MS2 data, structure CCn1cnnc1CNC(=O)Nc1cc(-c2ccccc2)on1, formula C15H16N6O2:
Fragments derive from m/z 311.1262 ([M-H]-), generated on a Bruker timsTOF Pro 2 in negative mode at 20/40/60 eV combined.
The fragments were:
+++ [over 30%]: m/z 159.0561 [C9H7N2O-]
++ [5 to 30%]: m/z 144.0453 [C9H6NO-] 201.0538 [C8H5N6O-] 311.1267 [C15H15N6O2-]
+ [up to 5%]: m/z 158.0480
Collision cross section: 179.0
